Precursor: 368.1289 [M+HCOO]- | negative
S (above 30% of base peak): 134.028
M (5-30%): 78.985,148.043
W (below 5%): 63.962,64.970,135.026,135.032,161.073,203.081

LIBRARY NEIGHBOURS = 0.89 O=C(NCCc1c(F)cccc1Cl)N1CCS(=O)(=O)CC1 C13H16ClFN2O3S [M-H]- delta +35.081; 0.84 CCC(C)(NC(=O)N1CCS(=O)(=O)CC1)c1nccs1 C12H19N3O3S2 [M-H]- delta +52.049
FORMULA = C15H21N3O3S
PRECURSOR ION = C16H22N3O5S-
SMILES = O=C(NCCS(=O)(=O)N1CCCC1)C1CC1c1cccnc1
INSTRUMENT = Bruker timsTOF Pro 2
COLLISION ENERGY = 40 eV
CCS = 193.2
